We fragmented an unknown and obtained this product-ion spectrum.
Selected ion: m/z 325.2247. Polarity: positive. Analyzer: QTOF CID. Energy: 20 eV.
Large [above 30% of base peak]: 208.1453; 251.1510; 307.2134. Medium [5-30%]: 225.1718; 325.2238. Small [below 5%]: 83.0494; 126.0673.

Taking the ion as [M+H]+, the neutral mass is 325.2247 - 1.0073 = 324.2174 Da.
Formula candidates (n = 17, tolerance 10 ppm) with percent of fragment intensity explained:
C13H29FN4O4 +0.4 ppm, 100%
C14H33N2O4P -1.1 ppm, 100%
C16H28N4O3 +4.0 ppm, 100%
C10H29N8O2P +7.1 ppm, 100%
Tie-break: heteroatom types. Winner C16H28N4O3 (+4.0 ppm, RDBE 5); runner-up C13H29FN4O4 needs more element kinds.
The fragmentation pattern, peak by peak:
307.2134 C16H27N4O2+, loss of water (H2O)
251.1510 C12H19N4O2+, loss of C4H10O
225.1718 C11H21N4O+, loss of C5H8O2
208.1453 C11H18N3O+, loss of C5H11NO2
Structural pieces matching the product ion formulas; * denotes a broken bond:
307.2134 *C(C)(C)CC(=O)NC1CCCCC1Cc1nn(C)c(=O)n1C
251.1510 *C(=O)NC1CCCCC1Cc1nn(C)c(=O)n1C
225.1718 *NC1CCCCC1Cc1nn(C)c(=O)n1C
208.1453 *C1CCCCC1Cc1nn(C)c(=O)n1C
Identified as Cn1nc(CC2CCCCC2NC(=O)CC(C)(C)O)n(C)c1=O (molecular formula C16H28N4O3).
